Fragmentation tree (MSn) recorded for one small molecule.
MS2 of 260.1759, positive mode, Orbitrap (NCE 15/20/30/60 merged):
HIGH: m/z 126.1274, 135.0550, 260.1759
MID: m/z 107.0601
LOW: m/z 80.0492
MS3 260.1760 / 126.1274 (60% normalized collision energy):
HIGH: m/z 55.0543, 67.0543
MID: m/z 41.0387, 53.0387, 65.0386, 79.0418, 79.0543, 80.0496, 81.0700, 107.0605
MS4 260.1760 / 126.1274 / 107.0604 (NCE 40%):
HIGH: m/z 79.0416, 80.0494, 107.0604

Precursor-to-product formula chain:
C15H22N3O+, minus C7H6N2O gives C8H16N+
The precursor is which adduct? [M+H]+. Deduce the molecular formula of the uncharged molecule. C15H21N3O. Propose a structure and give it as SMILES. Cc1ccncc1NC(=O)N1CCC2(CCCC2)C1.
